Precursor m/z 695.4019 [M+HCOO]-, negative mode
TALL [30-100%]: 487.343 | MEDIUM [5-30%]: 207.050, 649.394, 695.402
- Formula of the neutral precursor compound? C36H58O10
- Identify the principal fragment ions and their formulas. 649.394 C36H57O10-; 487.343 C30H47O5-; 207.050 C7H11O7-
- What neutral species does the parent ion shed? CH2O2 (formic acid from the adduct) to 649.394
- NP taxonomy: Terpenoids; Triterpenoids
- Which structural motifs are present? ester, alcohol, glycoside
- Can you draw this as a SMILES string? CC1CCC2(C(=O)OC3OC(CO)C(O)C(O)C3O)CCC3(C)C(=CCC4C5(C)CCC(O)C(C)(CO)C5CCC43C)C2C1(C)O
- Structure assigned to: Pedunculoside
- Associated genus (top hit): Ilex
- Instrument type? Orbitrap ID-X
- CE: 20% (normalized)
